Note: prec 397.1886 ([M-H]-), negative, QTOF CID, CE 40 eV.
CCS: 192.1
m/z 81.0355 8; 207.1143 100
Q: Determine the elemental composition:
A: C21H26N4O4
Q: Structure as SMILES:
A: CC(=O)Nc1ccc(CNC(=O)N2CCC(NC(=O)c3ccoc3C)CC2)cc1
